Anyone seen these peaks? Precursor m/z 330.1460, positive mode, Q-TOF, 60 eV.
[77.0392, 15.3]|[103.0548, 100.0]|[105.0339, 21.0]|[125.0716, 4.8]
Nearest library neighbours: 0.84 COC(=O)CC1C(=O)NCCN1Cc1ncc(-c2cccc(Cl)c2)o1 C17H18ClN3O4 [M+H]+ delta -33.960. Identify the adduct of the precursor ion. [M+H]+. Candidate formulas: C18H15N7 (-0.5 ppm), C10H25ClN5O3P (+1.1 ppm), C17H19N3O4 (+3.5 ppm), C9H23N5O6S (+5.5 ppm), C8H18F3N9S (+8.9 ppm); 46 CHNOPSFCl formulas within 10 ppm. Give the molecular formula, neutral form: C17H19N3O4. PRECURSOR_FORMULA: C17H20N3O4+. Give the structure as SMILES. COC(=O)CC1C(=O)NCCN1Cc1ncc(-c2ccccc2)o1.
